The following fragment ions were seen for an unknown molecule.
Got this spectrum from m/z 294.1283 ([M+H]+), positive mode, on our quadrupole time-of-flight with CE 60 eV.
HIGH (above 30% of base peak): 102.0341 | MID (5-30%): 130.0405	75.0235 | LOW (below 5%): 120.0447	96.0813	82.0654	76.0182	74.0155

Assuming [M+H]+, what neutral mass results? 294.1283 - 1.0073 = 293.1210 Da.
Accurate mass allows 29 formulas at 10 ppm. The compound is C14H19N3O2S (+4.2 ppm, 7 rings plus double bonds).
Top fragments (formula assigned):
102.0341 C7H4N+, loss of C7H16N2O2S
82.0654 C5H8N+, loss of C9H12N2O2S
75.0235 C6H3+, loss of C8H17N3O2S
Observed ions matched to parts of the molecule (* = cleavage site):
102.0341 *c1cccc(C#N)c1
82.0654 *C1CCCN(*)C1
75.0235 *c1cccc(*)c1
The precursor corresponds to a C14H19N3O2S species with structure c1(C#N)cccc(S(=O)(=O)N2CCCC(C(C)N)C2)c1.
